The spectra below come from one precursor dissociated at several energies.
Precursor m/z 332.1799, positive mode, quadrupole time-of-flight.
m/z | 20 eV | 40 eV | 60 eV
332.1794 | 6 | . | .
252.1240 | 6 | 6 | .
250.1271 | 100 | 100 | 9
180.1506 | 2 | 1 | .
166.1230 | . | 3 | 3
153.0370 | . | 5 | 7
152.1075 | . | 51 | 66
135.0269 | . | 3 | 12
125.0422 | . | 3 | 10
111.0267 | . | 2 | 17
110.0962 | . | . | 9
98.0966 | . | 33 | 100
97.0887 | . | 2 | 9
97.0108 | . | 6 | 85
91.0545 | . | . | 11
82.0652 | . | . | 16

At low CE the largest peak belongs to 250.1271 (C14H20NOS+); by high CE, 98.0966 (C6H12N+) is largest.
The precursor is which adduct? [M+H]+
Identify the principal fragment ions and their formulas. 250.1271 C14H20NOS+; 152.1075 C9H14NO+; 135.0269 C8H7S+; 111.0267 C6H7S+; 98.0966 C6H12N+; 97.0108 C5H5S+; 82.0652 C5H8N+
Q: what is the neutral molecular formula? C18H25N3OS
Best-matching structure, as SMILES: Cc1cnn(CC2CCCCN2C(=O)CCCc2cccs2)c1
What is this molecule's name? 1-{2-[(4-methyl-1H-pyrazol-1-yl)methyl]piperidin-1-yl}-4-(thiophen-2-yl)butan-1-one
